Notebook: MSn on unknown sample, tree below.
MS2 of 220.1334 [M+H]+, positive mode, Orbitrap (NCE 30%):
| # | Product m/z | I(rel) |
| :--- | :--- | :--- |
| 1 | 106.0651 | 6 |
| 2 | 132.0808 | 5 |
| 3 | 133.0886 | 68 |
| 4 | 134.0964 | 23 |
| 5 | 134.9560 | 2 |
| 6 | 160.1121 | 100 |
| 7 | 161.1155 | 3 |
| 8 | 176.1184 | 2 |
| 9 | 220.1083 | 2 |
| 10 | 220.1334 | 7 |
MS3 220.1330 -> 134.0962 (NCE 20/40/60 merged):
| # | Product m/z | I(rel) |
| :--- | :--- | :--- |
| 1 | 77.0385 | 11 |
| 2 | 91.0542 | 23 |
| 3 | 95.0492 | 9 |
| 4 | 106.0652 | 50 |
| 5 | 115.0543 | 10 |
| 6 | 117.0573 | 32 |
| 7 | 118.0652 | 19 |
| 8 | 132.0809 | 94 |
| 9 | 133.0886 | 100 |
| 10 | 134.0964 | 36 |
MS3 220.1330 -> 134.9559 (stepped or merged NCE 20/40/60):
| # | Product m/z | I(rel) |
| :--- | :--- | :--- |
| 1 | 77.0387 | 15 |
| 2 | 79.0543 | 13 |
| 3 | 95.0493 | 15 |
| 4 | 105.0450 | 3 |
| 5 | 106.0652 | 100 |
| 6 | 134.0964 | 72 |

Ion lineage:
C13H18NO2+ -(C4H6O2)-> C9H12N+
{"formula": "C13H17NO2", "smiles": "CC(CC(=O)O)N1CCCc2ccccc21"}
